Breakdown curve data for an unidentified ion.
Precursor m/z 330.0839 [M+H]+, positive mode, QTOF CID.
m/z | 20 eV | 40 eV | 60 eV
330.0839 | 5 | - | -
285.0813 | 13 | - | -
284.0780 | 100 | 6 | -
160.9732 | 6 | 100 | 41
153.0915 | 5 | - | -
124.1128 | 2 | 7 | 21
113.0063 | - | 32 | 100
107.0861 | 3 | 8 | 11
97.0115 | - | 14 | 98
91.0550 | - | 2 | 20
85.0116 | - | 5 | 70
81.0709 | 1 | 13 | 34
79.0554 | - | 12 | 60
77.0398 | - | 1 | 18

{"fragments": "284.0780 C13H18NO2S2+, 160.9732 C5H5O2S2+, 124.1128 C8H14N+, 107.0861 C8H11+, 97.0115 C5H5S+, 91.0550 C7H7+, 85.0116 C4H5S+, 81.0709 C6H9+", "formula": "C14H19NO4S2", "smiles": "Cc1csc(S(=O)(=O)N2C(C(=O)O)CC3CCCCC32)c1", "name": "1-[(4-methylthiophen-2-yl)sulfonyl]-octahydro-1H-indole-2-carboxylic acid"}
